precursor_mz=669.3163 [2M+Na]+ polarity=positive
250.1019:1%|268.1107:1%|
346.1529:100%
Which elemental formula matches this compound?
C19H21N3O2
Write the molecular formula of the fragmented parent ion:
C38H42N6NaO4+
What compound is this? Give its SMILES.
Cc1ccn(CC(=O)NCC(C)(C)c2ccccc2)c(=O)c1C#N
Which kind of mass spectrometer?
Bruker timsTOF Pro 2
Collision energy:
40 eV
Collision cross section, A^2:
251.9
